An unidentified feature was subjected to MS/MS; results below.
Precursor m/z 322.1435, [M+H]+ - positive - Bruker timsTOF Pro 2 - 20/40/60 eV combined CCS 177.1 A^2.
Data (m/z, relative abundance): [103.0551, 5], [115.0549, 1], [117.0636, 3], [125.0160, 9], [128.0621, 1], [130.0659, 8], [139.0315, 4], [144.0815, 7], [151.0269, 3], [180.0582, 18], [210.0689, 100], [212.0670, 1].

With [M+H]+ as the ion type, we get M = 322.1435 - 1.0073 = 321.1362.
Mass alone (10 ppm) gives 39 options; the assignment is C15H20ClN5O, error +1.8 ppm, RDBE 8.
Taking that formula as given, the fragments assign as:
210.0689 C11H13ClNO+, loss of C4H8N4
180.0582 C10H11ClN+, loss of C5H10N4O
144.0815 C10H10N+, loss of C5H11ClN4O
139.0315 C8H8Cl+, loss of C7H13N5O
130.0659 C9H8N+, loss of C6H13ClN4O
125.0160 C7H6Cl+, loss of C8H15N5O; chlorobenzyl
103.0551 C8H7+, loss of C7H14ClN5O
The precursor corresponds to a C15H20ClN5O species with structure CCCn1nnnc1CN1CCOC(c2ccccc2Cl)C1.
